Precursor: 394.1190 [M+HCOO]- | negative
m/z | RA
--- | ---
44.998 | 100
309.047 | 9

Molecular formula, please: C15H19N5O3S. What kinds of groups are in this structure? amide; alcohol; piperazine; thiophene. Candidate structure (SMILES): CC(O)C(=O)N1CCN(C(=O)c2cn(Cc3cccs3)nn2)CC1. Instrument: Orbitrap ID-X. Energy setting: 15% (normalized).
